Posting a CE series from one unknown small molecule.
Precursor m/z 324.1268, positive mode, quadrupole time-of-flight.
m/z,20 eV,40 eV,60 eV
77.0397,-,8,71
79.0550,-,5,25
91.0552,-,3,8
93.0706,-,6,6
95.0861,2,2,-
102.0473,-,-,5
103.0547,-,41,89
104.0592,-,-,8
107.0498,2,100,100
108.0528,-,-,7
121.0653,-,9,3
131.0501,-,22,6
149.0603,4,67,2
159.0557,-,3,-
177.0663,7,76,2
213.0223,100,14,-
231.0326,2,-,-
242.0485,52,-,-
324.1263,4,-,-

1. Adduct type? [M+H]+
2. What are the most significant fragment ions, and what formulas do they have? 242.0485 C10H12NO4S+, 213.0223 C9H9O4S+, 149.0603 C9H9O2+, 131.0501 C9H7O+, 103.0547 C8H7+, 79.0550 C6H7+, 77.0397 C6H5+
3. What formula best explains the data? C16H21NO4S
4. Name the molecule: 3-{4-[(4,5-dimethyl-1,2,3,6-tetrahydropyridin-1-yl)sulfonyl]phenyl}propanoic acid
5. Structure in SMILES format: CC1=C(C)CN(S(=O)(=O)c2ccc(CCC(=O)O)cc2)CC1
